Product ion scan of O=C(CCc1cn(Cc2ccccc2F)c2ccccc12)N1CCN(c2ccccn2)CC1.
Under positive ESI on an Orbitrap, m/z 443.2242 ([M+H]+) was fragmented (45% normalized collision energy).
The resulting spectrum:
strong (>30%): 91.054 [C7H7+] 160.086 [C9H10N3+] 187.097 294.172
medium (5-30%): 148.086 [C8H10N3+] 170.071 203.116 [C12H15N2O+] 237.113 251.129 265.144 277.143 [C17H17N4+]
